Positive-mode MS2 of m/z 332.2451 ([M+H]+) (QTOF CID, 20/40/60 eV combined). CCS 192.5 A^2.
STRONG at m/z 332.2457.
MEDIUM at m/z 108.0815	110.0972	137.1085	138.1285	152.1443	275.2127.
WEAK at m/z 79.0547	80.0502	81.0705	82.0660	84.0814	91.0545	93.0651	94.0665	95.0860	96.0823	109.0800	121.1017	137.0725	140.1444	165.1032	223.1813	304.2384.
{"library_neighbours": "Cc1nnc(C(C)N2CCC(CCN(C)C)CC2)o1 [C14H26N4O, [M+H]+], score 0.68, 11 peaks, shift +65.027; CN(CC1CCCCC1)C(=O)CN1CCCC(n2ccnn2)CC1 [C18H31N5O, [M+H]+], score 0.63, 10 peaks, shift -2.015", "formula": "C18H29N5O", "rdbe": "7", "name": "1-(decahydroquinolin-1-yl)-2-[4-(piperidin-4-yl)-1H-1,2,3-triazol-1-yl]ethan-1-one", "smiles": "C1CNCCC1c1cn(CC(=O)N2CCCC3CCCCC32)nn1"}
